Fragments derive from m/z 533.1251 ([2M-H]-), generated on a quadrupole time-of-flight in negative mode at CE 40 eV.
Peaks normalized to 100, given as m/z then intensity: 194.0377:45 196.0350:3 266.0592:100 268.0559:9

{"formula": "C13H14ClNO3", "rdbe": "7", "smiles": "O=C(O)CCNC(=O)C1CC1c1ccccc1Cl"}
